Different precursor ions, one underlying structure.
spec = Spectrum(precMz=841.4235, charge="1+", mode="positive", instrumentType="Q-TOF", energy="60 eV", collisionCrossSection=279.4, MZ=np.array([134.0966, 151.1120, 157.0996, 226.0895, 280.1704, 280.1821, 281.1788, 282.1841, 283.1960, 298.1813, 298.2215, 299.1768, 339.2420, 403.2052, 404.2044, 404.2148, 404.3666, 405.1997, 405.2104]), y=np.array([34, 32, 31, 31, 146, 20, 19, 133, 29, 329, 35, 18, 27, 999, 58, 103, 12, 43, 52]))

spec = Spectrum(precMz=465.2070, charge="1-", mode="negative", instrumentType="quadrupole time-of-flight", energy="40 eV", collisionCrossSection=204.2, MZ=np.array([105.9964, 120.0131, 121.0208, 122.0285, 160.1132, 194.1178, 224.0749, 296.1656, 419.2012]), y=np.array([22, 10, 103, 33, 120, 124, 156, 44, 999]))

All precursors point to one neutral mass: 420.2081 from 841.4235 as [2M+H]+; 420.2088 from 465.2070 as [M+HCOO]-.
What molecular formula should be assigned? C22H32N2O4S. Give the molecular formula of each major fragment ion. from the [M+HCOO]- precursor, 419.2012 C22H31N2O4S-, 224.0749 C11H14NO2S-, 194.1178 C11H16NO2-, 160.1132 C11H14N-, 121.0208 C3H7NO2S-. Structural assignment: CC(C)NS(=O)(=O)Cc1ccc(CNC(=O)C23CC4CC(CC(O)(C4)C2)C3)cc1.
